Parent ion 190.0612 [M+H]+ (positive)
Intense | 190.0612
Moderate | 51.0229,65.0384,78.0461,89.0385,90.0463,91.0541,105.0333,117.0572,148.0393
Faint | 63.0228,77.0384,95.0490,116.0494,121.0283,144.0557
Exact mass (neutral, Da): 189.0538
Which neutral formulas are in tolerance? C9H7N3O2 (+0.5 ppm), C6H11ClF3N (+3.8 ppm), C4H10F3N3S (-4.4 ppm)
Give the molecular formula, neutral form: C9H7N3O2
Best-matching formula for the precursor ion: C9H8N3O2+
Assign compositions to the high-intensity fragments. 121.0283 C7H5O2+; 105.0333 C7H5O+; 89.0385 C7H5+; 78.0461 C6H6+; 77.0384 C6H5+
Key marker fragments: 105.0333 = benzoyl, 77.0384 = phenyl
Can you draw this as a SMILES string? O=C(O)c1cccc(-n2ccnn2)c1
Instrument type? Orbitrap ID-X, MSn scans merged into one pseudo-MS2
Collision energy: merged NCE 20/40/45/60
